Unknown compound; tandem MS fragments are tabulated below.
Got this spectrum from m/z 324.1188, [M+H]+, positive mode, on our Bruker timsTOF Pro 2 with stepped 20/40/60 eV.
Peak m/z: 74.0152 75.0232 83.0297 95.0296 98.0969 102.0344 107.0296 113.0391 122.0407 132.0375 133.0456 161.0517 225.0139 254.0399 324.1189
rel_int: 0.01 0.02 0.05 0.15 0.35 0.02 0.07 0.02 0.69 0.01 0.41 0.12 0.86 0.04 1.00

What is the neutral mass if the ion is [M+H]+? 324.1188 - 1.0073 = 323.1115 Da.
Filtering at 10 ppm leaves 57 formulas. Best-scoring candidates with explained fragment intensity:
C12H19F2N3O3S 0.0 ppm, 98%
C10H13F4N7O -0.8 ppm, 98%
C15H15F6N +2.0 ppm, 95%
C15H18FN3O2S +3.6 ppm, 100%
The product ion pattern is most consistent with C15H18FN3O2S (mass error +3.6 ppm, RDBE 8).
Major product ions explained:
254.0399 C10H9FN3O2S+, loss of C5H10
225.0139 C9H6FN2O2S+, loss of C6H13N
161.0517 C9H6FN2+, loss of C6H13NO2S
98.0969 C6H12N+, loss of C9H7FN2O2S
95.0296 C6H4F+, loss of C9H15N3O2S
Final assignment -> 4-[(3-ethylpyrrolidin-1-yl)sulfonyl]-1-(2-fluorophenyl)-1H-pyrazole, C15H18FN3O2S, C1CN(S(=O)(=O)c2cnn(-c3ccccc3F)c2)CC1CC
Stereochemistry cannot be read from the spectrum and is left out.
